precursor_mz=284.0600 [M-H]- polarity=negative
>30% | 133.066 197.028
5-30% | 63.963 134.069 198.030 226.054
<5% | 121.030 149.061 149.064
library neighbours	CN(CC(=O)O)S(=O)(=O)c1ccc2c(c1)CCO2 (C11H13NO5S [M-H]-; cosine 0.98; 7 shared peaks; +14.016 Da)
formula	C12H15NO5S
precursor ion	C12H14NO5S-
rdbe	6
smiles	CC1Cc2cc(S(=O)(=O)N(C)CC(=O)O)ccc2O1
instrument	Bruker timsTOF Pro 2
collision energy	40 eV
ccs	164.0
